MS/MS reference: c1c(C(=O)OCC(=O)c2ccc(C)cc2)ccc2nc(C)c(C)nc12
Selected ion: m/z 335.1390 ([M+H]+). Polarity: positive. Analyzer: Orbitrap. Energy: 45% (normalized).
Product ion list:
157.0759[9] = C10H9N2+
158.0837[5] = C10H10N2+
175.0865[5] = C10H11N2O+
185.0709[100] = C11H9N2O+
203.0815[11] = C11H11N2O2+
335.1389[7] = C20H19N2O3+
